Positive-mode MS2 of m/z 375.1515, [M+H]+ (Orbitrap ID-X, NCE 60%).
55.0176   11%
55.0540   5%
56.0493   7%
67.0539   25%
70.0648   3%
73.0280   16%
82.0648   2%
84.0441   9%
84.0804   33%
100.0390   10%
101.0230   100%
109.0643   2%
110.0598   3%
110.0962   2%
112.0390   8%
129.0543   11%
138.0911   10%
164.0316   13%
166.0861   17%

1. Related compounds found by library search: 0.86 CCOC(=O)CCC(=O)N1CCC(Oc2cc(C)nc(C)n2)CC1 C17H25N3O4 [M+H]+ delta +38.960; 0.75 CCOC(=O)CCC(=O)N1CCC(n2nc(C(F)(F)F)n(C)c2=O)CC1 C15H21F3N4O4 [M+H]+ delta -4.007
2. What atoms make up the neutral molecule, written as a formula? C17H21F3N2O4
3. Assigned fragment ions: 101.0230 C4H5O3+; 84.0804 C5H10N+; 67.0539 C5H7+
4. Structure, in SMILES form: CCOC(=O)CCC(=O)N1CCC(Oc2ccc(C(F)(F)F)cn2)CC1
